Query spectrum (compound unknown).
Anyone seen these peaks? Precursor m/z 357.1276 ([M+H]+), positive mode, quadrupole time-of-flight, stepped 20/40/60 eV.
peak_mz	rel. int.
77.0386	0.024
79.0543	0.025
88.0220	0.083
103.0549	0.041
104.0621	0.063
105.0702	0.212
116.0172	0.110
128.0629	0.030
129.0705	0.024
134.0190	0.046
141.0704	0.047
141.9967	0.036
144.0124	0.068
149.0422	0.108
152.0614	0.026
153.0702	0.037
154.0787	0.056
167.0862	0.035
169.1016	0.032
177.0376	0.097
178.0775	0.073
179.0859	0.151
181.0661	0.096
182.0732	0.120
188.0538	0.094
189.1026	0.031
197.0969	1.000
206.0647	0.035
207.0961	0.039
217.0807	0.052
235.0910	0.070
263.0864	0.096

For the [M+H]+ case the neutral comes to 357.1276 - 1.0073 = 356.1203 Da.
At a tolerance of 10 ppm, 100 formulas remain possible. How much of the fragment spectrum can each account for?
C16H21FN2O4S -0.8 ppm, 95%
C14H15F3N6O2 -1.5 ppm, 94%
C19H20N2O3S +2.4 ppm, 100%
C9H18F2N8O3S +3.5 ppm, 98%
Given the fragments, C19H20N2O3S is the most plausible formula (+2.4 ppm; RDBE 11).
Here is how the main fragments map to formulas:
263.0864 C13H15N2O2S+, loss of C6H6O
197.0969 C14H13O+, loss of C5H8N2O2S
182.0732 C13H10O+, loss of C6H11N2O2S
181.0661 C13H9O+, loss of C6H12N2O2S
179.0859 C14H11+, loss of C5H10N2O3S
116.0172 C4H6NOS+, loss of C15H15NO2
105.0702 C8H9+, loss of C11H12N2O3S
We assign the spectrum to 2-(4-oxo-1,3-thiazolidin-3-yl)-N-{[3-(phenoxymethyl)phenyl]methyl}acetamide, formula C19H20N2O3S, SMILES O=C(CN1CSCC1=O)NCc1cccc(COc2ccccc2)c1.
